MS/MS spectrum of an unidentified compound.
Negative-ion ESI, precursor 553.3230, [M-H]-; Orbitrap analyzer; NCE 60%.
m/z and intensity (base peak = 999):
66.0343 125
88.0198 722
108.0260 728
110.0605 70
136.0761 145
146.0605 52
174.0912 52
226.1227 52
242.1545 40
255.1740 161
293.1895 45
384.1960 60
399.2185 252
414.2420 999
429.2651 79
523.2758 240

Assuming [M-H]-, what neutral mass results? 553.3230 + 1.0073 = 554.3303 Da.
Searched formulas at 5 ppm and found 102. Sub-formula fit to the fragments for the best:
C26H41F3N8O2 -0.3 ppm, 92%
C26H49F3N4OS2 +0.5 ppm, 82%
C27H45F2N6O2P -1.2 ppm, 100%
C28H45ClF2N6O -1.6 ppm, 100%
C33H44F2N2O3 -3.1 ppm, 100%
Parsimony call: C33H44F2N2O3 (-3.1 ppm, RDBE 12) beats C27H45F2N6O2P, which covers the fragments equally but needs more heteroatom kinds.
Observed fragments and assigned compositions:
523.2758 C31H37F2N2O3-, loss of C2H6
414.2420 C28H32NO2-, loss of C5H11F2NO
399.2185 C27H29NO2-, loss of C6H14F2NO
255.1740 C18H23O-, loss of C15H20F2N2O2
174.0912 C11H12NO-, loss of C22H31F2NO2
146.0605 C9H8NO-, loss of C24H35F2NO2
136.0761 C8H10NO-, loss of C25H33F2NO2
Final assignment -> Omaveloxolone, C33H44F2N2O3, C(#N)C1=CC2(C)C3=CC(=O)C4C5CC(C)(C)CCC5(NC(=O)C(C)(F)F)CCC4(C)C3(C)CCC2C(C)(C)C1=O
